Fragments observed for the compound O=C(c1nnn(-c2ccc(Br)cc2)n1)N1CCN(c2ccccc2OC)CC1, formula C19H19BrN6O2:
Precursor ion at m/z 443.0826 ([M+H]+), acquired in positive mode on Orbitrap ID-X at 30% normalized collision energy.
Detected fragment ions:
219.1130 100 C12H15N2O2+
189.1023 67 C11H13N2O+
191.1179 38 C11H15N2O+
190.1101 22 C11H14N2O+
244.1081 10
216.1134 10
193.1336 9 C11H17N2O+
177.1023 9 C10H13N2O+
